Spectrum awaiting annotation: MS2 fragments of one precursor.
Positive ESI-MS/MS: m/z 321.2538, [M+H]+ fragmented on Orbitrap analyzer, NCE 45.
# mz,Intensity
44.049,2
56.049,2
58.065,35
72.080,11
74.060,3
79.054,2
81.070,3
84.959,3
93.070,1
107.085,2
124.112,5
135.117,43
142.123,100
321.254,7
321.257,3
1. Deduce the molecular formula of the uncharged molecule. C19H32N2O2
2. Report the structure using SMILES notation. CN(CC(=O)NC12CC3CC(CC(C3)C1)C2)CC1CCCC1O
